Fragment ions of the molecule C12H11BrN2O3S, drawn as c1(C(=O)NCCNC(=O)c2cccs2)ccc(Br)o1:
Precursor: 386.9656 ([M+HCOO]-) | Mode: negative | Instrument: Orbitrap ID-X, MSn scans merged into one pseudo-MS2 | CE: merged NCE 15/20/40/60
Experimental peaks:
#1 41.998,490 CNO-
#2 44.998,127
#3 78.919,316 Br-
#4 82.996,26 C4H3S-
#5 195.023,231 C8H7N2O2S-
#6 256.956,83 C8H6BrN2O3-
#7 340.959,999 C12H10BrN2O3S-
